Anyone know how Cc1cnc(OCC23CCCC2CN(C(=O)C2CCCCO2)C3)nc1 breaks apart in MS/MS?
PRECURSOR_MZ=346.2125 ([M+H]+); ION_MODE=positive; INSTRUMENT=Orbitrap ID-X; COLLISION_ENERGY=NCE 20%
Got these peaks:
85.0645; 7 = C5H9O+ | 111.0548; 13 = C5H7N2O+ | 124.1116; 62 = C8H14N+ | 130.0859; 6 = C6H12NO2+ | 236.1643; 100 = C14H22NO2+ | 346.2121; 58 = C19H28N3O3+
